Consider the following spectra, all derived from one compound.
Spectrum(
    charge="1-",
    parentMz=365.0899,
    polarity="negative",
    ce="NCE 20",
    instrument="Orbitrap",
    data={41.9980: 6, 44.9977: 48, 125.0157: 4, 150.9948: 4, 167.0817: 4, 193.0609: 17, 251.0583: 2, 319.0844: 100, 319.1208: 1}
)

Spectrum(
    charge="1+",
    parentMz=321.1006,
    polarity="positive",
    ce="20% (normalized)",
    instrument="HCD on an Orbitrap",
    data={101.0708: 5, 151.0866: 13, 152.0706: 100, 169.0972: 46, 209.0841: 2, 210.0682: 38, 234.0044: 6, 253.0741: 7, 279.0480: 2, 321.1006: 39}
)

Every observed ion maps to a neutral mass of 320.0917 from 365.0899 as [M+HCOO]-; 320.0933 from 321.1006 as [M+H]+.
{"formula": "C16H17ClN2O3", "fragments": "from the [M+HCOO]- precursor, 319.0844 C16H16ClN2O3-; 193.0609 C9H9N2O3-; 150.9948 C8H4ClO-; 125.0157 C7H6Cl-; 41.9980 CNO-", "smiles": "O=C(Cc1ccc(Cl)cc1)NCCCNC(=O)c1ccco1"}
